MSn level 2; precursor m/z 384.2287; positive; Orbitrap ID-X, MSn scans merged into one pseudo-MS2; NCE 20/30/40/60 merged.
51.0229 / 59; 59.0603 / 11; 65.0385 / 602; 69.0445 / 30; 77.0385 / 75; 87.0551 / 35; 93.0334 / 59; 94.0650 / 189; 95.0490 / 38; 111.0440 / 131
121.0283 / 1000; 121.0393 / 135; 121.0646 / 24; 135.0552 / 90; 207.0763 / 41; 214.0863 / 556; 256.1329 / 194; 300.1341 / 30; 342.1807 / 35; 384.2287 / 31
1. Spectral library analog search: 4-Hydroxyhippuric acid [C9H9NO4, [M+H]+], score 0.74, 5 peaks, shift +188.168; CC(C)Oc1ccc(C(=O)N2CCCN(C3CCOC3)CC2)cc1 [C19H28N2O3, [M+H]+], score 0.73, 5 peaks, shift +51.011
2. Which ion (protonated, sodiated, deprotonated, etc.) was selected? [M+H]+
3. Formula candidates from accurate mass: C22H29N3O3 (+1.4 ppm), C12H27F2N9O3 (+2.4 ppm), C19H36ClF2NS (-2.8 ppm); 24 CHNOPSFCl formulas within 5 ppm
4. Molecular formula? C22H29N3O3
5. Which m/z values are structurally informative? 77.0385 = phenyl
6. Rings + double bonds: 10
7. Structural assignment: N(N)C(=O)C(C)Oc1ccc(C(=O)Nc2c(C(C)C)cccc2C(C)C)cc1
